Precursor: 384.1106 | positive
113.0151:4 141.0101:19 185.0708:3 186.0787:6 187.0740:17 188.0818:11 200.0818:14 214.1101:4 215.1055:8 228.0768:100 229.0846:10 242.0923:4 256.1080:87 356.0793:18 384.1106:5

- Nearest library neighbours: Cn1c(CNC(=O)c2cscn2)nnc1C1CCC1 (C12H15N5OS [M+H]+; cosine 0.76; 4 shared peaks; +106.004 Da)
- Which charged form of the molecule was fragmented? [M+H]+
- Monoisotopic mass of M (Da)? 383.1037
- Which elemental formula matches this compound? C20H18ClN3O3
- SMILES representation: CCOc1ccc(-c2cccc(NC(=O)COc3ccc(Cl)cc3)c2)nn1
- MS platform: Orbitrap ID-X
- CE: 45% (normalized)
